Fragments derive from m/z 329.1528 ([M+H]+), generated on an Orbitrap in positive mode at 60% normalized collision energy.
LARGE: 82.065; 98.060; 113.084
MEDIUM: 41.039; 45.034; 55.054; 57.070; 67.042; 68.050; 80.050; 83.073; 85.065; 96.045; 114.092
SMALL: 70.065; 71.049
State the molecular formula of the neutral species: C15H24N2O4S. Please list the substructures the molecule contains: methoxy, sulfonamide, pyridine, pyrrolidine. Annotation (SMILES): COC1CC(COc2cccnc2)N(S(=O)(=O)CC(C)C)C1.
